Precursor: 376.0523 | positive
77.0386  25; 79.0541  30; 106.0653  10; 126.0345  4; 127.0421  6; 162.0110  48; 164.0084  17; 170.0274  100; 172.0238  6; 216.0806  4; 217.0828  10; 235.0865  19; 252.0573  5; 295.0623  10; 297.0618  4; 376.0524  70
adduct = [M+H]+
formula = C17H14ClN3O3S
fragments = 170.0274 C7H8NO2S+; 162.0110 C9H5ClN+; 79.0541 C6H7+
smiles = NS(=O)(=O)c1cccc(CNC(=O)c2cc(Cl)c3ccccc3n2)c1
instrument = Bruker timsTOF Pro 2
collision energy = 20/40/60 eV combined
ccs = 186.3
